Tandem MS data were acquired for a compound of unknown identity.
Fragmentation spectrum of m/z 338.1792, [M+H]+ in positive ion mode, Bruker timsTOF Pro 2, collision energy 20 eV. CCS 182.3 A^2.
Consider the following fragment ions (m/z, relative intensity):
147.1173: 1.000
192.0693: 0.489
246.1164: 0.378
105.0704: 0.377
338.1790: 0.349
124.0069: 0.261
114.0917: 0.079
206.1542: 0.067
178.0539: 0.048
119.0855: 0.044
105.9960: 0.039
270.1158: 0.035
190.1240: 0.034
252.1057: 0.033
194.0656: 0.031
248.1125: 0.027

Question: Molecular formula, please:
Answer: C18H27NO3S
Question: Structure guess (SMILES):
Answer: Cc1ccc(C(C)(C)CNC(=O)CS(=O)(=O)C2CCCC2)cc1
